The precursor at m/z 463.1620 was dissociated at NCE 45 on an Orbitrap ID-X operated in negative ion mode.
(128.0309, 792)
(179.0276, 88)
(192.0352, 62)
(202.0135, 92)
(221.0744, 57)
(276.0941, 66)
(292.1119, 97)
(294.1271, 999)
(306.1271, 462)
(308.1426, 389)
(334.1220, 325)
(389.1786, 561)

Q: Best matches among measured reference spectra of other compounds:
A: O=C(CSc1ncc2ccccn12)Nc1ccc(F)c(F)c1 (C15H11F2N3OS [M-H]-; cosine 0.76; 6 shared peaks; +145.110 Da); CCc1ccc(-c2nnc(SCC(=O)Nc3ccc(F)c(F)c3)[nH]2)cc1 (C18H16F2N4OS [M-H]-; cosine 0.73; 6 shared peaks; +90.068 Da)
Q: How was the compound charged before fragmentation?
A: [M-H]-
Q: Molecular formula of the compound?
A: C22H26F2N4O3S
Q: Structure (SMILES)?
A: O=C(CSc1nc(=O)n(CCN2CCOCC2)c2c1CCCC2)Nc1ccc(F)c(F)c1
